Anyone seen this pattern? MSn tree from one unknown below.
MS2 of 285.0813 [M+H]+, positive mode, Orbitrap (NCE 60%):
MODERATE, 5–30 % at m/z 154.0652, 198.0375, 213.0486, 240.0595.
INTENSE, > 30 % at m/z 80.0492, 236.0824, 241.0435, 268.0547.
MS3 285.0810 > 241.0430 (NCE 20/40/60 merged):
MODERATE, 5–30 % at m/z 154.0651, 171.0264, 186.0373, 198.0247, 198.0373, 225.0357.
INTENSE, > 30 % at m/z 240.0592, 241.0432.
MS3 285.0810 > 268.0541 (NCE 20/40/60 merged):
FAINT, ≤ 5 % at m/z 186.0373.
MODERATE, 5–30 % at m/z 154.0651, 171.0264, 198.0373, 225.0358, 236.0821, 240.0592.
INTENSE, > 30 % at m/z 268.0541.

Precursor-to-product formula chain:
C14H13N4OS+ -(CH4N2)-> C13H9N2OS+
C14H13N4OS+ -(H3N)-> C14H10N3OS+
Q: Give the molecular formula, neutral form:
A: C14H12N4OS
Q: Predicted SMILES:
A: Cc1ccc2[nH]c(N)nc(=O)c2c1Sc1ccncc1
Q: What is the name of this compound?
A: Nolatrexed
